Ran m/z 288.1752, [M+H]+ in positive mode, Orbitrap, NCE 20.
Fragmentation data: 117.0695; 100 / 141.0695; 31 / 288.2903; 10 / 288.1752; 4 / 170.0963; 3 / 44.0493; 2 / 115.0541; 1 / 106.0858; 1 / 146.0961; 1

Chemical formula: C21H21N. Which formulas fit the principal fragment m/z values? 170.0963 C12H12N+; 141.0695 C11H9+; 117.0695 C9H9+. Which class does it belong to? Naphthalenes. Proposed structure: CN(CC=Cc1ccccc1)Cc1cccc2ccccc12. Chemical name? Naftifine.
